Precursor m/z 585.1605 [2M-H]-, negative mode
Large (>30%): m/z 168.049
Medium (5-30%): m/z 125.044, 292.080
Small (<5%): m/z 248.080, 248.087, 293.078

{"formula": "C13H15N3O3S", "smiles": "CCCc1ccc(C(=O)Nc2ccn(CC(=O)O)n2)s1", "name": "2-[3-(5-propylthiophene-2-amido)-1H-pyrazol-1-yl]acetic acid", "instrument": "Bruker timsTOF Pro 2", "collision_energy": "60 eV", "ccs": "280.3"}
